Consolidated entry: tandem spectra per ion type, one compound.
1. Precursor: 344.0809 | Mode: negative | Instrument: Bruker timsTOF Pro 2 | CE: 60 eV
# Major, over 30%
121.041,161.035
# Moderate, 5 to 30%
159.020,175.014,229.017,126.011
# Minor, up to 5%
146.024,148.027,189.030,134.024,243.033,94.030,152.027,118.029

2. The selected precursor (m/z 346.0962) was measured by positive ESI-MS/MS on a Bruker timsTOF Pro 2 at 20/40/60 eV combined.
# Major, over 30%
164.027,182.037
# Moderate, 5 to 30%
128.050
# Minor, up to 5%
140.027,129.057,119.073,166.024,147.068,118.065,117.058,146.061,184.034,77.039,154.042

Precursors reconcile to 345.0882 from 344.0809 as [M-H]-, 345.0889 from 346.0962 as [M+H]+.
FORMULA: C17H16ClN3O3
FRAGMENTS: from the [M+H]+ precursor, 182.037 C9H9ClNO+, 164.027 C9H7ClN+, 140.027 C7H7ClN+, 129.057 C9H7N+, 128.050 C9H6N+
NAME: 5-chloro-2-(ethylamino)-N-(3-oxo-3,4-dihydro-2H-1,4-benzoxazin-7-yl)benzamide
SMILES: CCNc1ccc(Cl)cc1C(=O)Nc1ccc2c(c1)OCC(=O)N2
